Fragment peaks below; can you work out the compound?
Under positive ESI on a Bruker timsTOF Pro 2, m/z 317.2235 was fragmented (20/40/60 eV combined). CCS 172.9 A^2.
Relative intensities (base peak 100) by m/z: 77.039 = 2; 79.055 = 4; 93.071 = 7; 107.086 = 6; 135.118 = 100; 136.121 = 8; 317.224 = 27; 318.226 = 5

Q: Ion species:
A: [M+H]+
Q: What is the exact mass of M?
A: 316.2151
Q: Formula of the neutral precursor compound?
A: C19H28N2O2
Q: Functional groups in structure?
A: amide, nitrile
Q: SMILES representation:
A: N#CCCN(C(=O)C1CCCOC1)C12CC3CC(CC(C3)C1)C2
